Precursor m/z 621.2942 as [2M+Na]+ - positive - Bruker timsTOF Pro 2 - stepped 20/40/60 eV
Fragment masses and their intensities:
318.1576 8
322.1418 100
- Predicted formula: C18H21NO3
